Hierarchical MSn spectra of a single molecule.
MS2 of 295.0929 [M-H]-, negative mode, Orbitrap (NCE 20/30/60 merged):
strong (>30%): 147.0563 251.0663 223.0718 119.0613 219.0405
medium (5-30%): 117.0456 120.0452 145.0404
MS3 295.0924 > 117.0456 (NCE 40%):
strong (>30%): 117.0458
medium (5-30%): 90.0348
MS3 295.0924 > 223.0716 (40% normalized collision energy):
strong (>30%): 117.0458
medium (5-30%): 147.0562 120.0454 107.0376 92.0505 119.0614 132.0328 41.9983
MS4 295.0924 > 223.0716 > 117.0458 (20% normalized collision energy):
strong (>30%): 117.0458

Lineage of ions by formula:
C13H15N2O6- -(C6H10O6)-> C7H5N2-
C13H15N2O6- -(C3H4O2)-> C10H11N2O4- -(C3H6O4)-> C7H5N2-
1. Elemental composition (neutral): C13H16N2O6
2. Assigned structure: COC(=O)C(NC(=O)c1cccc(NC=O)c1O)C(C)O
3. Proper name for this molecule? N--Formylantimycic acid methyl ester
